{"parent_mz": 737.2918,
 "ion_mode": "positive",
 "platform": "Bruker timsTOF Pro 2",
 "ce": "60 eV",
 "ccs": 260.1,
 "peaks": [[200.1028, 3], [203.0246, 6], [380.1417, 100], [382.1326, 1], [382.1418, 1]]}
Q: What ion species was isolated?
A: [2M+Na]+
Q: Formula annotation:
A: C19H23N3O2S
Q: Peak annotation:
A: 203.0246 C8H8N2NaOS+
Q: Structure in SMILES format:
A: COc1ccc(CN(C(=O)NC(c2nccs2)C2CC2)C2CC2)cc1
Q: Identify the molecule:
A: 1-cyclopropyl-3-[cyclopropyl(1,3-thiazol-2-yl)methyl]-1-[(4-methoxyphenyl)methyl]urea
